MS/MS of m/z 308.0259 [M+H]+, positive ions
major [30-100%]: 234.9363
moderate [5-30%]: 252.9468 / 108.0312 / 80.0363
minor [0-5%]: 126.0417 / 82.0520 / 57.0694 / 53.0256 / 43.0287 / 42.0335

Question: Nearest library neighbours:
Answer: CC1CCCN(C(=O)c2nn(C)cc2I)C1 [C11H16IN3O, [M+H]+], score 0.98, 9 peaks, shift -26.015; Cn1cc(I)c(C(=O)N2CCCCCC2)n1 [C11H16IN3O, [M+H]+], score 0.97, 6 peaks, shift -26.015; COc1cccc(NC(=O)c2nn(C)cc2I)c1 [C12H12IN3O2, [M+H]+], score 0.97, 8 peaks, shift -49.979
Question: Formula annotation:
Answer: C9H14IN3O
Question: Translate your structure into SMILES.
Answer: n1(C)cc(I)c(C(=O)NC(C)CC)n1
Question: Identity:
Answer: N-(sec-butyl)-4-iodo-1-methyl-1H-pyrazole-3-carboxamide
Question: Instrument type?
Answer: Orbitrap ID-X
Question: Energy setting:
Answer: 60% (normalized)
